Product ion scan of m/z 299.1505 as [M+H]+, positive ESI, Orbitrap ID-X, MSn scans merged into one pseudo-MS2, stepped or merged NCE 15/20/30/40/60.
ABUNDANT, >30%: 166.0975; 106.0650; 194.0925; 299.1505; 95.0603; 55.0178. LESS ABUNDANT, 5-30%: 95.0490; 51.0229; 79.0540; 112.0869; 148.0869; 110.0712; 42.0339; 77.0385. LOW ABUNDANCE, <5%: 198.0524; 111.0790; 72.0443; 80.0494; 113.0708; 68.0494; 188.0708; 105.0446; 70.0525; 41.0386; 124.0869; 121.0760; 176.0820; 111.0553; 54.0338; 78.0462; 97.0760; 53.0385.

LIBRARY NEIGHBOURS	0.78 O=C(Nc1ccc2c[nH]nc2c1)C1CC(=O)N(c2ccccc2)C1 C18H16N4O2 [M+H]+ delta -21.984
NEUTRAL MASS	298.1430
FORMULA	C16H18N4O2
FRAGMENTS	194.0925 C9H12N3O2+; 166.0975 C8H12N3O+; 106.0650 C7H8N+
SMILES	Cc1n[nH]c(C)c1NC(=O)C1CC(=O)N(c2ccccc2)C1
